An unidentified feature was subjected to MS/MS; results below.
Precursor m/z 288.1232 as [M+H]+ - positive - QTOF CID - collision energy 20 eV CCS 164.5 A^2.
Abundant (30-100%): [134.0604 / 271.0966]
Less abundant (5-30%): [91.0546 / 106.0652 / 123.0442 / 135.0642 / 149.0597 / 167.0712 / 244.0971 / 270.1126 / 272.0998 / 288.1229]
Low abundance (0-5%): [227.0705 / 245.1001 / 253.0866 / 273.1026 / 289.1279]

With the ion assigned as [M+H]+, the free molecule has mass 288.1232 - 1.0073 = 287.1159.
Note: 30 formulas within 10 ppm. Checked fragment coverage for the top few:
C7H19FN5O4P +0.2 ppm, 83%
C16H17NO4 +0.6 ppm, 82%
C14H19F2NOS +1.3 ppm, 80%
C11H18ClN5O2 +3.6 ppm, 54%
C10H18N5O3P +4.2 ppm, 53%
Coverage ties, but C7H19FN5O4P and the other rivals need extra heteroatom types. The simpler C16H17NO4 is right (+0.6 ppm; RDBE 9).
Assigned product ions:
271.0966 C16H15O4+, loss of ammonia (H3N)
244.0971 C14H14NO3+, loss of C2H4O
167.0712 C9H11O3+, loss of C7H7NO
149.0597 C9H9O2+, loss of C7H9NO2
134.0604 C8H8NO+, loss of C8H10O3
123.0442 C7H7O2+, loss of C9H11NO2
106.0652 C7H8N+, loss of C9H10O4
This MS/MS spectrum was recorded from NC(=O)c1ccc(COc2ccccc2OCCO)cc1, which has the formula C16H17NO4.
